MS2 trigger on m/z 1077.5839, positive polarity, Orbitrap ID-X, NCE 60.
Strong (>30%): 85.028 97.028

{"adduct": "[M+H]+", "formula": "C53H88O22", "class": "Terpene glycosides", "np_class": "Terpenoids / Triterpenoids / Oleanane triterpenoids", "smiles": "CC1(C)CCC2(COC3OC(CO)C(O)C(O)C3O)C(O)CC3(C)C(=CCC4C5(C)CCC(OC6OC(COC7OC(COC8OCC(O)C(O)C8O)C(O)C(O)C7O)C(O)C(O)C6O)C(C)(C)C5CCC43C)C2C1", "reported_from": "Gymnema sylvestre"}
